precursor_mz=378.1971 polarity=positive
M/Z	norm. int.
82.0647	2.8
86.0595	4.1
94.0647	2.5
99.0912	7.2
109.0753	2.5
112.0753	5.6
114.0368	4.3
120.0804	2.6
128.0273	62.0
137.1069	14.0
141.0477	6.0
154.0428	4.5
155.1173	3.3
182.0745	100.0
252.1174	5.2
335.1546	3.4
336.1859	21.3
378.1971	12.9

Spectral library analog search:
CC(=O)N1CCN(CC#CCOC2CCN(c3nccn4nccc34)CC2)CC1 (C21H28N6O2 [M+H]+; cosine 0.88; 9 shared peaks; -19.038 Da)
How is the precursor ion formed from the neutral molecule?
[M+H]+
Anyone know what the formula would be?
C18H27N5O2S
Identified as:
1-[4-(4-{[1-(3-methyl-1,2,4-thiadiazol-5-yl)piperidin-4-yl]oxy}but-2-yn-1-yl)piperazin-1-yl]ethan-1-one
Suggested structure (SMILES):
CC(=O)N1CCN(CC#CCOC2CCN(c3nc(C)ns3)CC2)CC1
Instrument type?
Orbitrap ID-X
CE:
45% (normalized)
